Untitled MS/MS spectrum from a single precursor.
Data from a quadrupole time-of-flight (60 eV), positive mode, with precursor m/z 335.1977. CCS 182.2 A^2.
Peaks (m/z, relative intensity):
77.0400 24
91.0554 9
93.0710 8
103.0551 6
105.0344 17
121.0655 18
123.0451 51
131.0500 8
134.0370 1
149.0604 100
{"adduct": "[M+H]+", "formula": "C18H26N2O4", "smiles": "CN(C)C(=O)CC1(O)CCCN(Cc2ccc3c(c2)OCCO3)C1"}
